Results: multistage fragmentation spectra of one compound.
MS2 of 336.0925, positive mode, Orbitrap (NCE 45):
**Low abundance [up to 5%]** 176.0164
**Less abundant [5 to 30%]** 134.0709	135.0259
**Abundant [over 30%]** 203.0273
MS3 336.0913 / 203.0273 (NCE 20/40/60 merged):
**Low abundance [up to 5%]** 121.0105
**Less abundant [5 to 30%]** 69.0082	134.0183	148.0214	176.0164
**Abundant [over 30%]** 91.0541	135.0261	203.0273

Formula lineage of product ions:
C17H14N5OS+, minus C7H7N3 gives C10H7N2OS+
1. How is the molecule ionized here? [M+H]+
2. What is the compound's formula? C17H13N5OS
3. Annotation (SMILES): N(C(=O)c1ccc2nc(C)cn2n1)c1nc(-c2ccccc2)cs1
